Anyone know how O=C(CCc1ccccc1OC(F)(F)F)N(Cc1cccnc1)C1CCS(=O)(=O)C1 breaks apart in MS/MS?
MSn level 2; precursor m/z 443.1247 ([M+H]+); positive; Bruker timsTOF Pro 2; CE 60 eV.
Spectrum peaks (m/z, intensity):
LARGE [30-100%] at m/z 92.0502,103.0547 [C8H7+],109.0453,189.0527 [C9H8F3O+].
MEDIUM [5-30%] at m/z 77.0392,94.0657 [C6H8N+],107.0608 [C6H7N2+],123.0609,133.0766 [C8H9N2+],135.0923,149.0400 [C9H6FO+],169.0464 [C9H7F2O+],175.0370 [C8H6F3O+].
SMALL [0-5%] at m/z 79.0423,106.0657,118.0655 [C8H8N+].
CCS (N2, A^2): 192.2
